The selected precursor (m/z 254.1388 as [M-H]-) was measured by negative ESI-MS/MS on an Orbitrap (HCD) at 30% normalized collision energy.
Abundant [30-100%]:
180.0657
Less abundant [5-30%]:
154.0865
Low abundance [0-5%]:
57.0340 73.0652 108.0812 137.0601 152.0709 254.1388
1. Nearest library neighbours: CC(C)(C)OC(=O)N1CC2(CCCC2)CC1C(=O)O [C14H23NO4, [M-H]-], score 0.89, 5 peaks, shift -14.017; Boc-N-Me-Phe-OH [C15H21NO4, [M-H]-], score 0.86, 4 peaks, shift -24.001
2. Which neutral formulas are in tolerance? C7H22N5O3P (+0.2 ppm), C8H22ClN5O2 (-0.5 ppm), C14H22FNS (+1.5 ppm), C11H23F2NOS (-3.0 ppm), C13H21NO4 (-3.8 ppm)
3. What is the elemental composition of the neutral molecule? C13H21NO4
4. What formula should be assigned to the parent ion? C13H20NO4-
5. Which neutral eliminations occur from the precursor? C5H8O2 (a Boc group, as isobutene + CO2) to 154.0865
6. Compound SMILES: CC(C)(C)OC(=O)N1CCC2(CC2)CC1C(=O)O
